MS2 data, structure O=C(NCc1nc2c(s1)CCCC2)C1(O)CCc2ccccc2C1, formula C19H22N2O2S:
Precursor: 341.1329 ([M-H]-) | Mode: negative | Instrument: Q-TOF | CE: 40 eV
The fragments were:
# large, over 30%
138.038
# medium, 5 to 30%
110.007,145.066,196.077
# small, up to 5%
126.038,194.061,289.134,321.109,323.123
CCS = 190.8
